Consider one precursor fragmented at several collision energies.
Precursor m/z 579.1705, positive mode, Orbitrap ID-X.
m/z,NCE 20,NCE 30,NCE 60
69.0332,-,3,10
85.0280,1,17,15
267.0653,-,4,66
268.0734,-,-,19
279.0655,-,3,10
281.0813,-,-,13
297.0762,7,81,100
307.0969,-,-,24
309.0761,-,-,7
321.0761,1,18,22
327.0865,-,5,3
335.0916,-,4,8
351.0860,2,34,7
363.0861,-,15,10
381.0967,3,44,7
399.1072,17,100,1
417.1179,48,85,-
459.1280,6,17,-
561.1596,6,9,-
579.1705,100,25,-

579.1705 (C27H31O14+) rules the low-energy spectrum, and 297.0762 (C17H13O5+) rules the high-energy one.
Adduct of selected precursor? [M+H]+. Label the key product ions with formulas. 459.1280 C23H23O10+, 417.1179 C21H21O9+, 399.1072 C21H19O8+, 381.0967 C21H17O7+, 363.0861 C21H15O6+, 351.0860 C20H15O6+, 321.0761 C19H13O5+, 297.0762 C17H13O5+. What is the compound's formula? C27H30O14. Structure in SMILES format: c1(-c2ccc(OC3OC(CO)C(O)C(O)C3O)cc2)coc2c(C3OC(CO)C(O)C(O)C3O)c(O)ccc2c1=O.
